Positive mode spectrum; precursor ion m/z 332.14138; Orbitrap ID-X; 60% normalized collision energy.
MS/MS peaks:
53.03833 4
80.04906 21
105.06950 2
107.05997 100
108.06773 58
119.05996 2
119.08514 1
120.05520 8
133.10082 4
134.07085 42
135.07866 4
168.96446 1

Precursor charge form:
[M+H]+
Neutral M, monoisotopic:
331.1354
Formulas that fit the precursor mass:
C14H19F2N3O4 (-0.8 ppm), C15H20F3N3S (+3.3 ppm), C17H21N3O2S (-4.1 ppm); 27 CHNOPSFCl formulas within 5 ppm
Assigned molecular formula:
C17H21N3O2S
Deduce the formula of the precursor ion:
C17H22N3O2S+
Major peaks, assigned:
135.07866 C7H9N3+; 134.07085 C7H8N3+; 133.10082 C10H13+; 120.05520 C6H6N3+; 108.06773 C6H8N2+; 107.05997 C6H7N2+
functional_groups:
sulfonamide, benzene ring, pyrimidine
Best-matching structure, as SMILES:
Cc1cc(C)c(C)c(S(=O)(=O)N2CCc3ncncc3C2)c1C
